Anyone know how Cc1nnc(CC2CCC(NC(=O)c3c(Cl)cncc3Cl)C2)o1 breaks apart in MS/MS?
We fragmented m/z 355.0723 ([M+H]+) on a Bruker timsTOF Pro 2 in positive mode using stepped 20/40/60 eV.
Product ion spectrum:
355.073 ... 0.75 / 262.074 ... 0.02 / 190.978 ... 0.10 / 173.951 ... 0.31 / 165.103 ... 1.00 / 147.972 ... 0.03 / 145.956 ... 0.14 / 118.946 ... 0.06 / 109.980 ... 0.05 / 99.056 ... 0.36 / 81.070 ... 0.04 / 79.055 ... 0.03 / 67.055 ... 0.11
